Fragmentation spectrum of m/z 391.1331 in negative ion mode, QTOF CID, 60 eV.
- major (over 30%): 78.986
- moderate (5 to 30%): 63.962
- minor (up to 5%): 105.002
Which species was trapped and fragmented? [M+HCOO]-
Neutral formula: C18H22N2O3S
Identify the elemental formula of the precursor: C19H23N2O5S-
Which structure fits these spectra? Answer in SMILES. CC(NC(=O)N1CCC(S(C)(=O)=O)C1)c1ccc2ccccc2c1
Which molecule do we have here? 3-methanesulfonyl-N-[1-(naphthalen-2-yl)ethyl]pyrrolidine-1-carboxamide
